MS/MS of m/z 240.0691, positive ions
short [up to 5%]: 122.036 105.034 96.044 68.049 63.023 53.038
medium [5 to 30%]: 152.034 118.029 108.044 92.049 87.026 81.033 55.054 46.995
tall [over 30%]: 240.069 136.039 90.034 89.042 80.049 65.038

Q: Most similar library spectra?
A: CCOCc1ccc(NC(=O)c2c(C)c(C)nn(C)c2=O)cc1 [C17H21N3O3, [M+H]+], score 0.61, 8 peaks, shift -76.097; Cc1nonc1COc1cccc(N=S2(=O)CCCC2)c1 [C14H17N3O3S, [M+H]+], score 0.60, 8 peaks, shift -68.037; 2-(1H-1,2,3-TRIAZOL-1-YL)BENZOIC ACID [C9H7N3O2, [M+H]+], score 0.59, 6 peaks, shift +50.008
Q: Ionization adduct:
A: [M+H]+
Q: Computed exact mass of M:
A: 239.0616
Q: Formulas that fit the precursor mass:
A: C11H13NO3S (+0.9 ppm), C12H6FN5 (+4.6 ppm), C6H8F3N5O2 (-5.0 ppm); 8 CHNOPSFCl formulas within 5 ppm
Q: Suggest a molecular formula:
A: C11H13NO3S
Q: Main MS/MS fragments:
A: 105.034 C7H5O+, 55.054 C4H7+, 53.038 C4H5+
Q: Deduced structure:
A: O=C(O)c1cccc(N=S2(=O)CCCC2)c1
Q: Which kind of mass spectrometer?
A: Orbitrap ID-X
Q: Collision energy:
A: NCE 15/20/30/60 merged
